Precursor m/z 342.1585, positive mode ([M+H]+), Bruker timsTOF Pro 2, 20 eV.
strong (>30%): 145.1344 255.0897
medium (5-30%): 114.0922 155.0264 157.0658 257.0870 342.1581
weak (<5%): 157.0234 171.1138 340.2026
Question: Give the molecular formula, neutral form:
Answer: C16H24ClN3O3
Question: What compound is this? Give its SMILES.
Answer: C1CN(CCN(C)C(=O)NCc2ccc(Cl)cc2OC)CCO1
